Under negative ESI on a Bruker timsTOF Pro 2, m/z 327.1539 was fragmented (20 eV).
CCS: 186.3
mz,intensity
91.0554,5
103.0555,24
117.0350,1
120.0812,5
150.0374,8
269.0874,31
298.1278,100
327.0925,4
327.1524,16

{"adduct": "[M-H]-", "formula": "C19H24N2OS", "groups": "amide, primary amine, thioether, benzene ring", "smiles": "CCSc1ccc(C(C)NC(=O)C(CN)c2ccccc2)cc1"}
